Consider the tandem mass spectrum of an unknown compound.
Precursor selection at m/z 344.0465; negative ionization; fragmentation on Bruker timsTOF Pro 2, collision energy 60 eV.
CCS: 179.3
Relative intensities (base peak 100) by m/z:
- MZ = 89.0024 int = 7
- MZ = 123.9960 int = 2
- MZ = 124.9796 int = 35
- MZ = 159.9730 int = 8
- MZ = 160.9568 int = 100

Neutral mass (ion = [M-H]-): 344.0465 + 1.0073 = 345.0538 Da.
Entry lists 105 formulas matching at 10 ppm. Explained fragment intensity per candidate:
C9H14F2N3O7P +0.1 ppm, 100%
C15H17Cl2NO4 +0.9 ppm, 100%
C16H13Cl2N5 -3.0 ppm, 100%
Candidates C15H17Cl2NO4 and C16H13Cl2N5 share identical fragment coverage; final call C15H17Cl2NO4 (+0.9 ppm, RDBE 7).
Key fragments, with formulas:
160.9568 C6H3Cl2O-, loss of C9H13NO3
124.9796 C6H2ClO-, loss of C9H14ClNO3
89.0024 C6HO-, loss of C9H15Cl2NO3
Give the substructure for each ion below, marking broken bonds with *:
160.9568 *Oc1ccc(Cl)cc1Cl
Our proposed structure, c1cc(Cl)cc(Cl)c1OC(C)C(=O)NC1CCCC1C(=O)O, matches the formula C15H17Cl2NO4.
